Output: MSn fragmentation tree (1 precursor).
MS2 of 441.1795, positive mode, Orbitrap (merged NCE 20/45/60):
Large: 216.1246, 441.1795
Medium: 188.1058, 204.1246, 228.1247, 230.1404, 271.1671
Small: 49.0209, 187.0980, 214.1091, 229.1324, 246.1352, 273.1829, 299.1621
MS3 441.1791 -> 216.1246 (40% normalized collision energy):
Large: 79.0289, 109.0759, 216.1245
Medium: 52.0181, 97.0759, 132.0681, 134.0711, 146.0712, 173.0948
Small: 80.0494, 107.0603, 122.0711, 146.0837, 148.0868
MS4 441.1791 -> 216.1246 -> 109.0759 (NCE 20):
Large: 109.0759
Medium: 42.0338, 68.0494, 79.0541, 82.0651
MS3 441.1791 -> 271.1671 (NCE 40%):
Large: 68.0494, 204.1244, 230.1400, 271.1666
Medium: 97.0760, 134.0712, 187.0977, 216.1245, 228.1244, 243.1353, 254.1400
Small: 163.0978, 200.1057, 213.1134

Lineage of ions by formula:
C22H26ClN6O2+ -(C11H12ClNO2)-> C11H14N5+ -(C5H5N3)-> C6H9N2+
C22H26ClN6O2+ -(C8H7ClO2)-> C14H19N6+
What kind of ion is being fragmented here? [M+H]+
Give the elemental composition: C22H25ClN6O2
2D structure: Cc1cc(C)n(-c2cc(N3CCN(C(=O)COc4ccc(Cl)cc4)CC3)nc(C)n2)n1
